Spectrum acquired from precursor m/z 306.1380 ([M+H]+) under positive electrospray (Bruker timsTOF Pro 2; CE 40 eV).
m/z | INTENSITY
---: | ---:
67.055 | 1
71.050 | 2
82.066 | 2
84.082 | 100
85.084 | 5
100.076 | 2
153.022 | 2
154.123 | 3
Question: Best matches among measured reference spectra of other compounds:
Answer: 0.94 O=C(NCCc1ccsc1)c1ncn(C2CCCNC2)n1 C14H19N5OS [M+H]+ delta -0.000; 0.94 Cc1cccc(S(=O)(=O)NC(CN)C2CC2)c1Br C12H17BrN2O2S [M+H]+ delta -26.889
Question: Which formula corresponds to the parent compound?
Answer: C16H20ClN3O
Question: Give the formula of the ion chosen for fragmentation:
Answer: C16H21ClN3O+
Question: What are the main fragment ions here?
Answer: 154.123 C9H16NO+, 84.082 C5H10N+
Question: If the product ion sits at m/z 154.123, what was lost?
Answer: C7H5ClN2
Question: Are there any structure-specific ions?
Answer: 84.082 = tetrahydropyridinium (piperidine type)
Question: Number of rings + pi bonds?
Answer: 8
Question: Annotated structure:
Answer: C1CC(Nc2cccc(Cl)c2C#N)CCN1C(=O)CCC
Question: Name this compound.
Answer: 2-[(1-butanoylpiperidin-4-yl)amino]-6-chlorobenzonitrile
